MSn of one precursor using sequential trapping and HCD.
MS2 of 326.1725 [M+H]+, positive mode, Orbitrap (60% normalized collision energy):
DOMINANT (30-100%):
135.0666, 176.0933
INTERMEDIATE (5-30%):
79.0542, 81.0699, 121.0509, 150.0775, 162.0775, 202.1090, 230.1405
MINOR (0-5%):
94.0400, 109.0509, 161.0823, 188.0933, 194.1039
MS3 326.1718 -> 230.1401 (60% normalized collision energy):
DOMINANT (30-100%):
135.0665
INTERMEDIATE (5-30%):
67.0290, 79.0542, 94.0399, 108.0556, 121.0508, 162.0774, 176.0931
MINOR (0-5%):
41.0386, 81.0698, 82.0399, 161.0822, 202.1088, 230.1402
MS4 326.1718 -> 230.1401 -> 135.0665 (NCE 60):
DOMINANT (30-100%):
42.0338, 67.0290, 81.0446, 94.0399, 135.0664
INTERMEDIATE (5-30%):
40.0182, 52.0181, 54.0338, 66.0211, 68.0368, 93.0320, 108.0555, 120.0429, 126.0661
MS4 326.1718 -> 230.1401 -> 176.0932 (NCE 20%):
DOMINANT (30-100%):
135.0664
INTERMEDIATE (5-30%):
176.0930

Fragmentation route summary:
C16H20N7O+ -(C4H4N2O)-> C12H16N5+ -(C6H9N)-> C6H7N4+
C16H20N7O+ -(C4H4N2O)-> C12H16N5+ -(C4H6)-> C8H10N5+
Chemical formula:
C16H19N7O
Annotation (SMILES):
Cc1nnc2c(N3CCCC(COc4ncccn4)C3)nccn12
